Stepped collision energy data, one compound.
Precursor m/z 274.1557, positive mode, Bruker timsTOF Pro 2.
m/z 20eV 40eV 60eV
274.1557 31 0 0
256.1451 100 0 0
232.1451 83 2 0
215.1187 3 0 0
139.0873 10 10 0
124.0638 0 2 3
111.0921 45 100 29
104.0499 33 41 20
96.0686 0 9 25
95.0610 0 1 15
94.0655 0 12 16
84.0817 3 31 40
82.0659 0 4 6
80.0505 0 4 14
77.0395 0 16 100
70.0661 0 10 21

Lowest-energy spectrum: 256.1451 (C15H18N3O+) on top. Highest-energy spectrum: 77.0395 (C6H5+) on top.
Which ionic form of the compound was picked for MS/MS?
[M+H]+
Peak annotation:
256.1451 C15H18N3O+, 232.1451 C13H18N3O+, 139.0873 C7H11N2O+, 111.0921 C6H11N2+, 77.0395 C6H5+
Chemical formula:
C15H19N3O2
Deduced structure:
CC(=O)Nc1c(C(C)C)n(C)n(-c2ccccc2)c1=O
